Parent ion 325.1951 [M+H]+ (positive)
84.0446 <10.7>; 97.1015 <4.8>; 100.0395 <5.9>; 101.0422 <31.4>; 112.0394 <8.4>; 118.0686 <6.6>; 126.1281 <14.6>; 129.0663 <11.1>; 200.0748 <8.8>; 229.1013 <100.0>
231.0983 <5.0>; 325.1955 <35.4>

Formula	C17H28N2O2S
Fragments	229.1013 C10H17N2O2S+; 126.1281 C8H16N+; 101.0422 C5H9S+
Smiles	O=C(NC1CCSCC1)C1CC(=O)N(C2CCCCCC2)C1
Instrument	Bruker timsTOF Pro 2
Collision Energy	stepped 20/40/60 eV
Ccs	189.7
